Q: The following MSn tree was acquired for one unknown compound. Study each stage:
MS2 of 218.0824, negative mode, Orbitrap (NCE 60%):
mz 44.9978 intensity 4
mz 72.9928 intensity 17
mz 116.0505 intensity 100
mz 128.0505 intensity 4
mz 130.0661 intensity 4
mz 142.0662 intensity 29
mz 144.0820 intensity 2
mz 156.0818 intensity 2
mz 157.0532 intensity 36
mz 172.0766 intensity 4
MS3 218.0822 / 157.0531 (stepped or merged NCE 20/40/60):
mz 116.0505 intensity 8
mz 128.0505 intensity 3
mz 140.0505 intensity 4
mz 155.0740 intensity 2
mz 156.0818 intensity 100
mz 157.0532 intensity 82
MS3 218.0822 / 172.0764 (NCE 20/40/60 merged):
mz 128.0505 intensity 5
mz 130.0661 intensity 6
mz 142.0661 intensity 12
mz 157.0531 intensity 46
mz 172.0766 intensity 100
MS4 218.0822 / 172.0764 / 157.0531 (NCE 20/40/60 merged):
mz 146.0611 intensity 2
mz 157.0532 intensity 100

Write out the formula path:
C12H12NO3-, minus C2H5O2 gives C10H7NO-
C12H12NO3-, minus CH2O2 gives C11H10NO-, minus CH3 gives C10H7NO-
Adduct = [M-H]-
Formula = C12H13NO3
Class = Organoheterocyclic compounds > Indoles and derivatives > Indoles
Smiles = O=C(O)C(O)C(C)c1c[nH]c2ccccc12
